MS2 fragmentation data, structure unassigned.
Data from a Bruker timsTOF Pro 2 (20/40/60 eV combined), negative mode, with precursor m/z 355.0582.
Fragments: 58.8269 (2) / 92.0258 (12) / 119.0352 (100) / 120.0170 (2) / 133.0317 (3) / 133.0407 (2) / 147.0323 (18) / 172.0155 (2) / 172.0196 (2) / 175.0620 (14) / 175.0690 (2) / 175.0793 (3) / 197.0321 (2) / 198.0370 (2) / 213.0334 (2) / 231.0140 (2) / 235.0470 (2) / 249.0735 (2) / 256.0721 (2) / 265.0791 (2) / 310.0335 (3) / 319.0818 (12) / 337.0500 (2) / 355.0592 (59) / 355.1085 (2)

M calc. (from [M-H]-): 355.0582 + 1.0073 = 356.0655 Da
My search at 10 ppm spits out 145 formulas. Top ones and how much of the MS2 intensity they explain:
C15H12ClF3N4O +0.9 ppm, 95%
C10H10ClFN10O2 -1.7 ppm, 95%
C9H14ClFN6O6 +2.1 ppm, 94%
Coverage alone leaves C15H12ClF3N4O and C10H10ClFN10O2 tied. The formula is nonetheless C15H12ClF3N4O (+0.9 ppm, RDBE 10).
Interpreting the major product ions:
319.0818 C15H10F3N4O-, loss of hydrogen chloride (ClH)
175.0620 C8H7N4O-, loss of C7H4ClF3
119.0352 C5H3N4-, loss of C10H8ClF3O
92.0258 C4H2N3-, loss of C11H9ClF3NO
Cleaved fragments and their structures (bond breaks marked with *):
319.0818 *c1ccc(C(F)(F)F)cc1C1(NC(=O)c2cncnc2N)CC1
175.0620 *C1(NC(=O)c2cncnc2N)CC1
92.0258 *c1cncnc1N
Structure: Nc1ncncc1C(=O)NC1(c2cc(C(F)(F)F)ccc2Cl)CC1 (C15H12ClF3N4O).
